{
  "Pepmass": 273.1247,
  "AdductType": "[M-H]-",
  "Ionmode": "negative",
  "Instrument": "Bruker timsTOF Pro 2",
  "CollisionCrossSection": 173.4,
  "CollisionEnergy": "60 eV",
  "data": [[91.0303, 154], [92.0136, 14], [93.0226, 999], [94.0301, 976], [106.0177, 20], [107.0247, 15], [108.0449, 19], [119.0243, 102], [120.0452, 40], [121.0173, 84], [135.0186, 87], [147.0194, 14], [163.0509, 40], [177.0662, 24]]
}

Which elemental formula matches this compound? C15H18N2O3. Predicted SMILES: Cc1ccc(CN(C(=O)c2ccc(O)nc2)C(C)C)o1.
